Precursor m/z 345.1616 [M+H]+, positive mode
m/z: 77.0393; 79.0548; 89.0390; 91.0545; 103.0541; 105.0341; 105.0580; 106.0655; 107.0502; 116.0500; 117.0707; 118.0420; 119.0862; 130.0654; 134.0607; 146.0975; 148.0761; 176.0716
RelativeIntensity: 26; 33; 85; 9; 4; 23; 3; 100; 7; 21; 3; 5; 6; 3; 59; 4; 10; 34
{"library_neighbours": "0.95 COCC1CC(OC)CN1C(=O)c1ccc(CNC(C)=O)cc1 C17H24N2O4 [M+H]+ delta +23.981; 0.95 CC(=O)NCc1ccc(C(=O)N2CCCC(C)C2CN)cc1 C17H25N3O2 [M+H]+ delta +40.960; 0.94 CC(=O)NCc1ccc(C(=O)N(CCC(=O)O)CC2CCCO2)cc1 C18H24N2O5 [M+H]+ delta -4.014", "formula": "C19H21FN2O3", "smiles": "CC(=O)NCc1ccc(C(=O)NCC(C)Oc2ccccc2F)cc1", "instrument": "Bruker timsTOF Pro 2", "collision_energy": "60 eV", "ccs": "186.6"}
